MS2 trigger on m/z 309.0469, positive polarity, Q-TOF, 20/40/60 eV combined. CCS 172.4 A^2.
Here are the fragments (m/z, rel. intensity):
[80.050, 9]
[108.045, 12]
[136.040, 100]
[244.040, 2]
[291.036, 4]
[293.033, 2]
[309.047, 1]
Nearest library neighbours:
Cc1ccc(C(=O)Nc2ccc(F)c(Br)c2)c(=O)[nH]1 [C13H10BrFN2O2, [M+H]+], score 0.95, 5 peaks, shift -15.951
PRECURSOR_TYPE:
[M+H]+
Monoisotopic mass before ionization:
308.0386
Formulas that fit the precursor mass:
C10H16Cl2F2O4 (+0.8 ppm), C14H13ClN2O2S (+3.2 ppm), C7H12F3N2O6P (+3.6 ppm), C10H13ClN2O7 (-4.9 ppm); 88 CHNOPSFCl formulas within 10 ppm
Elemental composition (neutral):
C14H13ClN2O2S
Which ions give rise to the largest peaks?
136.040 C7H6NO2+, 108.045 C6H6NO+, 80.050 C5H6N+
Structural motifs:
amide, thioether, benzene ring, pyridine, aryl chloride
Structure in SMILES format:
CSc1ccc(NC(=O)c2ccc(C)[nH]c2=O)cc1Cl
